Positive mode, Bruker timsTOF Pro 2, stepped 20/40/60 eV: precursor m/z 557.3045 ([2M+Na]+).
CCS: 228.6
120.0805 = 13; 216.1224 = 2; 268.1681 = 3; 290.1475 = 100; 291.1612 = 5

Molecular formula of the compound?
C13H21N3O3
Which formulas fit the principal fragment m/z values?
290.1475 C13H21N3NaO3+
Give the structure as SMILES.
COCC1CC(OC)CN1C(=O)Cc1ccnn1C
